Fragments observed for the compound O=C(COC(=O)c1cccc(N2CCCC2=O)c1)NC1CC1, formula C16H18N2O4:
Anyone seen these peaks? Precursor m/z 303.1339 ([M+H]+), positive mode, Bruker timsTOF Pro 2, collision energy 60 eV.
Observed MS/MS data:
mz,intensity,formula
104.049,100,C7H6N+
160.076,70,C10H10NO+
117.058,66,C8H7N+
132.044,46,C8H6NO+
115.054,31,C9H7+
130.065,24,C9H8N+
132.081,20,C9H10N+
77.038,20,C6H5+
91.054,18,C7H7+
118.029,9,C7H4NO+
105.069,9,
105.032,9,C7H5O+
131.074,8,C9H9N+
92.050,8,C6H6N+
90.033,7,C6H4N+
105.059,6,C7H7N+
Ion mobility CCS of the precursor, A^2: 171.3
